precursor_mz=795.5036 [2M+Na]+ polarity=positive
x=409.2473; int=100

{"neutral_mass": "386.2569", "formula": "C23H34N2O3", "precursor_ion": "C46H68N4NaO6+", "instrument": "Bruker timsTOF Pro 2", "collision_energy": "40 eV", "ccs": "281.9"}
